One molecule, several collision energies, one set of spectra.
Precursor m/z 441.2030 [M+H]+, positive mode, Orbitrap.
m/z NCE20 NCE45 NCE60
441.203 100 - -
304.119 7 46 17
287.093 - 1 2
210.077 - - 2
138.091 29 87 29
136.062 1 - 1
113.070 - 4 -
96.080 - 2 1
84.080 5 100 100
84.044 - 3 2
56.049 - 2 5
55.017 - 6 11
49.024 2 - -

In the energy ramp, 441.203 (C25H25N6O2+) starts as the base peak and 84.080 (C5H10N+) ends as it.
FORMULA	C25H24N6O2
CLASS	Benzenoids > Benzene and substituted derivatives > Diphenylethers
SMILES	c1cccc(Oc2ccc(-c3nn(C4CCCN(C(=O)C=C)C4)c4ncnc(N)c34)cc2)c1
NAME	Ibrutinib
